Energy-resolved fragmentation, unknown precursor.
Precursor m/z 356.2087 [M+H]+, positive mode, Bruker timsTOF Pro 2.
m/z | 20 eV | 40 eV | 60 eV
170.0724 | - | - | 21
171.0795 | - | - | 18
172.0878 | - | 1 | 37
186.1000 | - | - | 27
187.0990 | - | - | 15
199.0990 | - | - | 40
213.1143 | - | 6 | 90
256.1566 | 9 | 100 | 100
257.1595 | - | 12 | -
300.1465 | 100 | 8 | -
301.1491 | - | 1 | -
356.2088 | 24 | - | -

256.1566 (C14H18N5+) becomes the base peak at high energy, while 300.1465 (C15H18N5O2+) holds that role at low energy.
Q: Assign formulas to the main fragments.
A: 300.1465 C15H18N5O2+, 256.1566 C14H18N5+, 213.1143 C12H13N4+, 199.0990 C11H11N4+, 187.0990 C10H11N4+, 172.0878 C10H10N3+, 170.0724 C10H8N3+
Q: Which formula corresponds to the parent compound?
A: C19H25N5O2
Q: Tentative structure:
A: Cc1cc(N2CCN(C(=O)OC(C)(C)C)CC2)nc(-c2ccncc2)n1
Q: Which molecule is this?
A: tert-butyl 4-[6-methyl-2-(pyridin-4-yl)pyrimidin-4-yl]piperazine-1-carboxylate
